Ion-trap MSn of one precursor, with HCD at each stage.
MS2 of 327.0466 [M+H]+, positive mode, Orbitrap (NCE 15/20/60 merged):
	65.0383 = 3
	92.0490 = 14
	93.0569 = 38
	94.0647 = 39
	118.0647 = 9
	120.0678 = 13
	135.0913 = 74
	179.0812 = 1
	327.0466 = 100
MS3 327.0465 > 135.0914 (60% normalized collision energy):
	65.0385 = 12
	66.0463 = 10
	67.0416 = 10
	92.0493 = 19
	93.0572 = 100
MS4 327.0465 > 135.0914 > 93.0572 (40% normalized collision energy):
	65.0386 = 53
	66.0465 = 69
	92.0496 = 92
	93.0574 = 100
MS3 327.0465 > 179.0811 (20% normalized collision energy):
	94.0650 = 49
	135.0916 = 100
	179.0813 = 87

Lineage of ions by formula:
C13H15N2O4S2+ -(C5H4O4S2)-> C8H11N2+ -(C2H4N)-> C6H7N+
C13H15N2O4S2+ -(C4H4O2S2)-> C9H11N2O2+
1. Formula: C13H14N2O4S2
2. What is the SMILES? O=C(O)C(C)N(Cc1cccnc1)S(=O)(=O)c1ccsc1
